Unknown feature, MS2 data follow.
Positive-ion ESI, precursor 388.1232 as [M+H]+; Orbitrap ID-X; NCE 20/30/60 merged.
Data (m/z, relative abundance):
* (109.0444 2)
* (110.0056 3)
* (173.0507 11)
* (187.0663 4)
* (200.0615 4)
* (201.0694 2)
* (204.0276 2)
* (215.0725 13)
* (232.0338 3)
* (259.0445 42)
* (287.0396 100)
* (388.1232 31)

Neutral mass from [M+H]+: 388.1232 - 1.0073 = 387.1159 Da.
Got 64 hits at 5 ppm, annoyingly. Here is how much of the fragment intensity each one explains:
C11H26N5O4PS2 -1.2 ppm, 99%
C15H16F3N5O4 +1.3 ppm, 98%
C18H18FN5O2S -1.6 ppm, 100%
C18H18FN5O2S and C11H26N5O4PS2 tie on the fragments. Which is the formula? C18H18FN5O2S (-1.6 ppm, RDBE 12).
Fragment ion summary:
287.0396 C13H8FN4OS+, loss of C5H11NO
259.0445 C12H8FN4S+, loss of C6H11NO2
215.0725 C11H8FN4+, loss of C7H11NO2S
110.0056 C5H4NS+, loss of C13H15FN4O2
These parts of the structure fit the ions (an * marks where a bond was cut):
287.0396 *C(=O)CSc1nnc2ccc(-c3ccc(F)cc3)nn12
259.0445 *CSc1nnc2ccc(-c3ccc(F)cc3)nn12
215.0725 *c1nnc2ccc(-c3ccc(F)cc3)nn12
The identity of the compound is O=C(CSc1nnc2ccc(-c3ccc(F)cc3)nn12)NCC1CCCO1, formula C18H18FN5O2S.
